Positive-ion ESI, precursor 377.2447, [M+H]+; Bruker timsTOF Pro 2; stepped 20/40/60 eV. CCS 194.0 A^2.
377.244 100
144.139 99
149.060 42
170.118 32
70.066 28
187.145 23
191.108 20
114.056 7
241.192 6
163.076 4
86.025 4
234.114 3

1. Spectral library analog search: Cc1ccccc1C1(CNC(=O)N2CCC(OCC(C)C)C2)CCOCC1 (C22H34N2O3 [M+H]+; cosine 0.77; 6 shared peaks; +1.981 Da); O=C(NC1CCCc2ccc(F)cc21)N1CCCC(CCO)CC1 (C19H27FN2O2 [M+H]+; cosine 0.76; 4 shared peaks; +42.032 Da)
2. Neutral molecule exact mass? 376.2362
3. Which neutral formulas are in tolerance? C14H29F5N6 (+0.1 ppm), C21H32N2O4 (+3.2 ppm), C19H34F2N2OS (+3.8 ppm), C21H33ClN4 (-5.2 ppm); 34 CHNOPSFCl formulas within 10 ppm
4. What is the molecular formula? C21H32N2O4
5. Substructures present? urea, benzene ring, pyrrolidine
6. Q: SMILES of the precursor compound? CC(C)COC1CCN(C(=O)NCC(C)(C)c2ccc3c(c2)OCCO3)C1
